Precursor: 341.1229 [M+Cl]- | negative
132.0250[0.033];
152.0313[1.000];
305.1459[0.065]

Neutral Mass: 306.1544
Formula: C17H20F2N2O
Rdbe: 8
Smiles: c1(F)cc(F)cc2[nH]c(C(=O)NC3CCC(C)(C)CC3)cc12
Instrument: Orbitrap ID-X
Collision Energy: NCE 60
